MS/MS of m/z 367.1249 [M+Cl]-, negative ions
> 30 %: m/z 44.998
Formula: C18H24N2O2S
Instrument: Orbitrap ID-X
Collision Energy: NCE 60
